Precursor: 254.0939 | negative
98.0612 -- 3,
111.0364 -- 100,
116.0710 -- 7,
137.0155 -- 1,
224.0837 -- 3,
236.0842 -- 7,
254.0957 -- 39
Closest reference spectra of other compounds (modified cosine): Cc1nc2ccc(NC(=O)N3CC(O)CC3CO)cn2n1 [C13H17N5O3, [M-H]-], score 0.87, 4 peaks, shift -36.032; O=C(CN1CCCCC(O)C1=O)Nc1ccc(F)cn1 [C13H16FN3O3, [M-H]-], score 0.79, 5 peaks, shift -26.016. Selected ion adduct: [M-H]-. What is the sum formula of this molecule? C11H14FN3O3. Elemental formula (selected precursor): C11H13FN3O3-. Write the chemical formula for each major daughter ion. 236.0842 C11H11FN3O2-, 116.0710 C5H10NO2-, 111.0364 C5H4FN2-. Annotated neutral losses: H2O (water) to 236.0842. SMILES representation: C(O)C1COCCN1C(=O)Nc1ccncc1F. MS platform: Bruker timsTOF Pro 2. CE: 20 eV. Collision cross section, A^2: 154.2.
